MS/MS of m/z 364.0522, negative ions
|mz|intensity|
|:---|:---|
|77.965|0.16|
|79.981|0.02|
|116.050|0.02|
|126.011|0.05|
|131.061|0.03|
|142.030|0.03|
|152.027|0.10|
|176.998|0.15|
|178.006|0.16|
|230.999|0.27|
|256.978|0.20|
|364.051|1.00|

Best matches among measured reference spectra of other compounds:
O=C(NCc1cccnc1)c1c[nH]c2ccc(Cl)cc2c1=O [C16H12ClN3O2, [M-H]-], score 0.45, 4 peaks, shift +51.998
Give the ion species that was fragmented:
[M-H]-
Computed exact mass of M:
365.0601
Candidate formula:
C16H16ClN3O3S
Which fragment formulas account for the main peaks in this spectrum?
256.978 C9H6ClN2O3S-; 230.999 C8H8ClN2O2S-; 178.006 C9H5ClNO-; 176.998 C9H4ClNO-; 152.027 C8H7ClN-; 131.061 C8H7N2-; 126.011 C6H5ClN-; 77.965 NO2S-
What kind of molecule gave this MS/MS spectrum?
Benzodiazines
Structure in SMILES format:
Cc1ccccc1N1C(=O)c2cc(S(N)(=O)=O)c(Cl)cc2NC1C
What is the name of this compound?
BIDD:GT0410
Instrument:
Orbitrap ID-X, MSn scans merged into one pseudo-MS2
CE:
stepped or merged NCE 20/40/45/60
